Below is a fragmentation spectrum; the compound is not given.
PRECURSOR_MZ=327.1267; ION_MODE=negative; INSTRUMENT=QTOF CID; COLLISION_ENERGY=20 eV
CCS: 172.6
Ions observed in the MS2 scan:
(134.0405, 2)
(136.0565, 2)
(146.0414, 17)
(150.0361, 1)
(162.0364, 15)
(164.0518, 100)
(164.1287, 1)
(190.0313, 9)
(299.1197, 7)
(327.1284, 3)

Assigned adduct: [M-H]-. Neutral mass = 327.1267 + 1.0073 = 328.1340 Da.
Formula: C17H17FN4O2, +1.3 ppm, RDBE 11 (one of 51 candidates at 10 ppm).
The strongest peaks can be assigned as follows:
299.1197 C17H16FN2O2-, loss of nitrogen (N2)
190.0313 C10H5FNO2-, loss of C7H11N3
164.0518 C9H7FNO-, loss of C8H9N3O
162.0364 C9H5FNO-, loss of C8H11N3O
146.0414 C9H5FN-, loss of C8H11N3O2
These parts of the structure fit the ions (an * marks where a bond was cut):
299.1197 *C(*)(CCC#C)CCNC(=O)CC1C(=O)Nc2c(F)cccc21
190.0313 *C(=O)CC1C(=O)Nc2c(F)cccc21
164.0518 *CC1C(=O)Nc2c(F)cccc21
162.0364 *CC1C(=O)Nc2c(F)cccc21
The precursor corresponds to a C17H17FN4O2 species with structure C#CCCC1(CCNC(=O)CC2C(=O)Nc3c(F)cccc32)N=N1.
